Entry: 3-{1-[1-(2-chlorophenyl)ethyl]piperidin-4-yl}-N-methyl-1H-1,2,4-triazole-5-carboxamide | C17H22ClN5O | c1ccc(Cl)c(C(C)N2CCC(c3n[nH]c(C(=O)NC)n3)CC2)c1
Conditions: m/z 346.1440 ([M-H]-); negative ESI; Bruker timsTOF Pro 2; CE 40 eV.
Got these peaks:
94.0408 49
151.0628 999
177.1140 67
206.1043 460
234.1359 315
266.1068 49
289.1231 98
346.1441 624
CCS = 193.6
